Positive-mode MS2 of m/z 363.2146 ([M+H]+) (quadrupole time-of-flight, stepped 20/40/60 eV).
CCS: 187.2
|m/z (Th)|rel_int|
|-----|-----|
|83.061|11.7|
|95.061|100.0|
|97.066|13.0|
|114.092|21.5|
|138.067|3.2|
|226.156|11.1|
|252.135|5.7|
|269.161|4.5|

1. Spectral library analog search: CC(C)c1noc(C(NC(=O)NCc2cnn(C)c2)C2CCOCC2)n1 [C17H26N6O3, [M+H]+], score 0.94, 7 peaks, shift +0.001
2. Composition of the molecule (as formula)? C17H26N6O3
3. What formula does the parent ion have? C17H27N6O3+
4. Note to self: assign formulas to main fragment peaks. 114.092 C6H12NO+; 97.066 C6H9O+; 95.061 C5H7N2+
5. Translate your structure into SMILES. Cc1n[nH]cc1CNC(=O)NC(c1nc(C(C)C)no1)C1CCOCC1
